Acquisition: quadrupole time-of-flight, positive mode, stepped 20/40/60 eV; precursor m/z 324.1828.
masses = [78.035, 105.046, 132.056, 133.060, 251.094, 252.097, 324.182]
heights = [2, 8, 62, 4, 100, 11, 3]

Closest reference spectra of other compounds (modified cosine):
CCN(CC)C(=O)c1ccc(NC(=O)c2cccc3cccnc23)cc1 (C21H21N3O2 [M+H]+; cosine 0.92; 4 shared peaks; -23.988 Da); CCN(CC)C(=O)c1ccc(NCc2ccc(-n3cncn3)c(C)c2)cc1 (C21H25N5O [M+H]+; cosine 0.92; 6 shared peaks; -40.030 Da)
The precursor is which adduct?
[M+H]+
Possible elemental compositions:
C18H21N5O (+2.8 ppm), C10H25N7O3S (+4.8 ppm), C13H21F4N5 (+6.9 ppm); 21 CHNOPSFCl formulas within 10 ppm
Identify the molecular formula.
C18H21N5O
Assign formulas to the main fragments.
251.094 C14H11N4O+, 132.056 C7H6N3+
Translate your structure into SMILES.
CCN(CC)C(=O)c1ccc(NCc2cnc3ccnn3c2)cc1
Which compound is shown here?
N,N-diethyl-4-[({pyrazolo[1,5-a]pyrimidin-6-yl}methyl)amino]benzamide
